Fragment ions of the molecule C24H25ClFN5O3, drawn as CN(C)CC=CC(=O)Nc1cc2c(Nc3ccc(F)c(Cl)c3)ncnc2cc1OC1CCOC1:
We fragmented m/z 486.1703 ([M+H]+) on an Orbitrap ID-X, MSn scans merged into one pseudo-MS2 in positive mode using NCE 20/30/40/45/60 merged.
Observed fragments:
- INTENSE (>30%): 82.065 [C5H8N+]	84.081 [C5H10N+]	112.075 [C6H10NO+]	305.060 [C14H11ClFN4O+]	343.075 [C17H13ClFN4O+]	371.070 [C18H13ClFN4O2+]	486.170 [C24H26ClFN5O3+]
- MODERATE (5-30%): 94.065 [C6H8N+]
